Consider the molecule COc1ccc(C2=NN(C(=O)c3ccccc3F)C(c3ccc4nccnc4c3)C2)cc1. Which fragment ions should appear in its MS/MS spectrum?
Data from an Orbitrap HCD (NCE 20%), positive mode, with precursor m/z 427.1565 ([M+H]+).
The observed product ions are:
    123.0235 = 71 [C7H4FO+]
    184.0503 = 38 [C10H6N3O+]
    271.0874 = 33 [C15H12FN2O2+]
    288.1129 = 90 [C18H14N3O+]
    331.1187 = 36 [C19H15N4O2+]
    427.1559 = 1000 [C25H20FN4O2+]
